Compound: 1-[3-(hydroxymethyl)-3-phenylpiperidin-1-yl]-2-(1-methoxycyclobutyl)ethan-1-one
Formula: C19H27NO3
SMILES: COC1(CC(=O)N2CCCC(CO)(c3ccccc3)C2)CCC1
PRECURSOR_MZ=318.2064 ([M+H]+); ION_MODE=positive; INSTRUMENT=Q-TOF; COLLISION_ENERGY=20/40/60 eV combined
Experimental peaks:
91.055 ... 55
115.055 ... 3
117.071 ... 2
128.063 ... 4
129.071 ... 15
155.086 ... 2
157.102 ... 6
158.061 ... 3
172.113 ... 4
174.129 ... 14
192.139 ... 3
200.108 ... 18
218.118 ... 13
268.171 ... 4
286.181 ... 100
318.207 ... 25
